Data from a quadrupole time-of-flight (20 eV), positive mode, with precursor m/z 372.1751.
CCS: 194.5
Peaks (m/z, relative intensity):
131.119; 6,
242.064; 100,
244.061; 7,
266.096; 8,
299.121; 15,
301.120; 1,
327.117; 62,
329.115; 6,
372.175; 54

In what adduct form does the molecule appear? [M+H]+. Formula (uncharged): C20H25N3O2S. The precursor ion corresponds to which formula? C20H26N3O2S+. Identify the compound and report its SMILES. O=C(CN(CC)C(=O)c1cccnc1Sc1ccc(C)c(C)c1)NCC.
